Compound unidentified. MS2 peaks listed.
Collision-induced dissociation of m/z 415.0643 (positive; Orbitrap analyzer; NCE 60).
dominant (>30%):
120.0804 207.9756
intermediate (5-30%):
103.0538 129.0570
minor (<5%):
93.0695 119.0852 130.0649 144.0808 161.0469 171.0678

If [M+H]+ is correct, the neutral compound is 415.0643 - 1.0073 = 414.0570 Da.
The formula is C20H19BrN2O3 (-2.1 ppm, RDBE 12).
How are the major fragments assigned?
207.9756 C9H7BrN+, loss of C11H13NO3
130.0649 C9H8N+, loss of C11H12BrNO3
129.0570 C9H7N+, loss of C11H13BrNO3
120.0804 C8H10N+, loss of C12H10BrNO3; phenylalanine immonium
103.0538 C8H7+, loss of C12H13BrN2O3
Fragment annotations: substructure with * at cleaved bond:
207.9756 *Cn1ccc2c(Br)cccc21
130.0649 *Cn1ccc2c(*)cccc21
129.0570 *Cn1ccc2c(*)cccc21
120.0804 *NC(*)Cc1ccccc1
What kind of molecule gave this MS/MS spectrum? Organic acids and derivatives > Carboxylic acids and derivatives > Amino acids, peptides, and analogues
This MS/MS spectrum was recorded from O=C(CCn1ccc2c(Br)cccc21)NC(Cc1ccccc1)C(=O)O, which has the formula C20H19BrN2O3.
